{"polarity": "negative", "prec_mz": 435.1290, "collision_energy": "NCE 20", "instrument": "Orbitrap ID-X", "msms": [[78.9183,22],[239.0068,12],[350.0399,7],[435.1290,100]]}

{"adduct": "[M-H]-", "formula": "C21H29BrN2O3", "fragments": "350.0399 C16H17BrNO3-, 239.0068 C11H12BrO-, 78.9183 Br-", "rdbe": "8", "smiles": "CC(C)CN1CC(C(=O)NCC2(c3ccc(Br)cc3)CCOCC2)CC1=O"}
